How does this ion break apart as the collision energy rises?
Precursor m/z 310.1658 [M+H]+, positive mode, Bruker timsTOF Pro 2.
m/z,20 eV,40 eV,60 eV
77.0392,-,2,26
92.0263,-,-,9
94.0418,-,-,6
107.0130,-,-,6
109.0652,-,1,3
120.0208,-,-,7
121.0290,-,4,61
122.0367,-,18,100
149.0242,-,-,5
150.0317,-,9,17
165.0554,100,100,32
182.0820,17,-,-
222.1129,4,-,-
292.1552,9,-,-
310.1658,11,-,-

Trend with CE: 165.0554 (C9H9O3+) dominant early, 122.0367 (C7H6O2+) dominant late.
Deduce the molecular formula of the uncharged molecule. C16H23NO5. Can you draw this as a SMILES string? COc1cccc(C(=O)NC(C)(C)C(C)(C)C(=O)O)c1OC.
